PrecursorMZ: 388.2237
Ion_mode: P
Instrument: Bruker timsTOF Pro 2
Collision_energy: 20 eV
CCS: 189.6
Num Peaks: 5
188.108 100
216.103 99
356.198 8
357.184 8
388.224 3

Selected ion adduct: [M+H]+. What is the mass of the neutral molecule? 387.2158. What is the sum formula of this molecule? C21H29N3O4. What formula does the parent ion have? C21H30N3O4+. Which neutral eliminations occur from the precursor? CH5N (methylamine) to 357.184, CH4O (methanol) to 356.198. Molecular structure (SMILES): CNC(=O)C1(COC)CCCN1C(=O)C(C(C)C)N1Cc2ccccc2C1=O.
